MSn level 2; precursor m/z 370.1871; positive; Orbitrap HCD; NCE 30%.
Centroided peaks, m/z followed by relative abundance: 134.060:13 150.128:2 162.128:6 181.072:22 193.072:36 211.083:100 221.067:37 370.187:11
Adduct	[M+H]+
Neutral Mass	369.1801
Precursor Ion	C19H24N5O3+
Fragments	221.067 C9H9N4O3+, 193.072 C8H9N4O2+, 181.072 C7H9N4O2+
Formula	C19H23N5O3
Rdbe	11
Class	Organoheterocyclic compounds > Imidazopyrimidines > Purines and purine derivatives
Groups	amide, benzene ring, imidazole, pyrimidine
Smiles	CCC(C)c1ccc(NC(=O)Cn2cnc3c2c(=O)n(C)c(=O)n3C)cc1
